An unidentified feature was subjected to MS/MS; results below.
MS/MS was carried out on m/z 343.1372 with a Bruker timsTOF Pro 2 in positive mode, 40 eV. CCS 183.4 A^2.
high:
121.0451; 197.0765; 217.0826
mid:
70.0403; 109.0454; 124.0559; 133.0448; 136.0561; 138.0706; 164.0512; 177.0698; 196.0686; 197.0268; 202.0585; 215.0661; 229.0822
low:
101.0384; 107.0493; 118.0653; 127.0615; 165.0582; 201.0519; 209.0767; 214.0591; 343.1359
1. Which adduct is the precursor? [M+H]+
2. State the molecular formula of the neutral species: C18H16F2N4O
3. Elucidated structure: O=C(Cn1cncn1)NC(Cc1cccc(F)c1)c1cccc(F)c1
